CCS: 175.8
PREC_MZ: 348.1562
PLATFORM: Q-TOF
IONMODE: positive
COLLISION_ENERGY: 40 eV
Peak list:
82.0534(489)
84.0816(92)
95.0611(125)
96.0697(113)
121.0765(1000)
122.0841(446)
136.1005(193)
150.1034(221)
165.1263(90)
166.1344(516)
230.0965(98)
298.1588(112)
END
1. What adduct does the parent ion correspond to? [M+H]+
2. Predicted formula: C15H23F2N3O2S
3. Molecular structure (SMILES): S(=O)(=O)(CC1C(C)(C)C1(F)F)N(C)CC1CCc2nccn2C1
